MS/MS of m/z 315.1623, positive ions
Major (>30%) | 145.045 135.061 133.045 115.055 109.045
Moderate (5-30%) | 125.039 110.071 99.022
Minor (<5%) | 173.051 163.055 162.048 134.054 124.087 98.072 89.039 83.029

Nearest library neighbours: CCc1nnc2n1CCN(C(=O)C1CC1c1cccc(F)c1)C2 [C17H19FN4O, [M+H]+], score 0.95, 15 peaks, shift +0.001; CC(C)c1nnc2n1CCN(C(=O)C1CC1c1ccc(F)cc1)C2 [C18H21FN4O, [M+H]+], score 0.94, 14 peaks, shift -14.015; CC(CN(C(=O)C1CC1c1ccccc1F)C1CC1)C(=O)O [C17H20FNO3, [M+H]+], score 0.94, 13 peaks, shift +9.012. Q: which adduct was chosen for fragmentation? [M+H]+. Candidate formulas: C11H27ClN4O2S (+2.2 ppm), C17H19FN4O (+2.3 ppm), C16H23FO5 (+6.6 ppm); 35 CHNOPSFCl formulas within 10 ppm. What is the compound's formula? C17H19FN4O. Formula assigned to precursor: C17H20FN4O+. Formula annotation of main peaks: 145.045 C10H6F+; 115.055 C9H7+; 109.045 C7H6F+. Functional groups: amide, benzene ring, aryl fluoride. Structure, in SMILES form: CCc1nnc2n1CCN(C(=O)C1CC1c1ccc(F)cc1)C2. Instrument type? Bruker timsTOF Pro 2. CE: 60 eV. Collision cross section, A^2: 180.0.
